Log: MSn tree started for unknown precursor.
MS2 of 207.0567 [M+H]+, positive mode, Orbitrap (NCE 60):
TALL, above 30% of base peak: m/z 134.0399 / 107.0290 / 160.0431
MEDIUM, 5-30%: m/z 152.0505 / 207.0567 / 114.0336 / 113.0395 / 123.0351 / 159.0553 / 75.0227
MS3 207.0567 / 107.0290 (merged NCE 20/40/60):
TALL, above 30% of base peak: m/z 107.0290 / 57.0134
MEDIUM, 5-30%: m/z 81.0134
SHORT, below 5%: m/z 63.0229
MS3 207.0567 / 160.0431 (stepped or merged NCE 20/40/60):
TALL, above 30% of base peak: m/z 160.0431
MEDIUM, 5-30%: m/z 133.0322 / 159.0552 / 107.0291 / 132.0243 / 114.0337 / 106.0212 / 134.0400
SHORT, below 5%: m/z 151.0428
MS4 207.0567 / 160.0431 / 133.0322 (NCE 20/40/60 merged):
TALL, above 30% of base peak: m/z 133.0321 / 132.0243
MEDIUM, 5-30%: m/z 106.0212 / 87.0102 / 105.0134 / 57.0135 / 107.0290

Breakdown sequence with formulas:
C10H8FN2O2+, minus CH3O2 gives C9H5FN2+, minus CHN gives C8H4FN+
{"formula": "C10H7FN2O2", "smiles": "O=C(O)c1ccn(-c2ccc(F)cc2)n1"}
